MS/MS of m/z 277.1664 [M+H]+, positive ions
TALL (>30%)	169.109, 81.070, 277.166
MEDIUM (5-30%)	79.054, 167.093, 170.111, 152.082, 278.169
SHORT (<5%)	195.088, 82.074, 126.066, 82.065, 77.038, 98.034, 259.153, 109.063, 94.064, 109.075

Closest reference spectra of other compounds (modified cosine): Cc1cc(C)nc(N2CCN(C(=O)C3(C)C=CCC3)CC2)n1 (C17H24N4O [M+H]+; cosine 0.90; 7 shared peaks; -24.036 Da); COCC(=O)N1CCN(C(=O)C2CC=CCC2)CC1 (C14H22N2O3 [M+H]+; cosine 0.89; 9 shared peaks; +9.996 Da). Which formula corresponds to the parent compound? C14H20N4O2. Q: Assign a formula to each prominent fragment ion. 169.109 C7H13N4O+, 81.070 C6H9+, 79.054 C6H7+. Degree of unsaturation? 7. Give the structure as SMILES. O=C(C1CC2CC2C1)N1CCC(c2nc(=O)[nH][nH]2)CC1. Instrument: Bruker timsTOF Pro 2. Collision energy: 20/40/60 eV combined. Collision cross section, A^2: 168.0.
